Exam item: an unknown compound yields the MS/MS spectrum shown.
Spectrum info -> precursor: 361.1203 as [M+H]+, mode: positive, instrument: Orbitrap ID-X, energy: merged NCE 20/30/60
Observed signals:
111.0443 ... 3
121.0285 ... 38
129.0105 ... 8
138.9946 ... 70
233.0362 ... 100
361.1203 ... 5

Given [M+H]+, one obtains M = 361.1203 - 1.0073 = 360.1130 Da.
5 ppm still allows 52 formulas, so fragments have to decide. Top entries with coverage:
C20H21ClO4 +0.5 ppm, 100%
C12H21N6O3PS -0.9 ppm, 100%
C19H21O5P +1.0 ppm, 100%
C14H16N8O2S +3.7 ppm, 100%
Coverage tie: C20H21ClO4 and C19H21O5P. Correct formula C20H21ClO4, mass error +0.5 ppm, RDBE 10.
Here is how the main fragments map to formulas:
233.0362 C13H10ClO2+, loss of C7H12O2
138.9946 C7H4ClO+, loss of C13H18O3
121.0285 C7H5O2+, loss of C13H17ClO2
111.0443 C6H7O2+, loss of C14H15ClO2
Classification: Benzene and substituted derivatives / Benzophenones
The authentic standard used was fenofibrate, C20H21ClO4, SMILES CC(C)OC(=O)C(C)(C)Oc1ccc(C(=O)c2ccc(Cl)cc2)cc1.
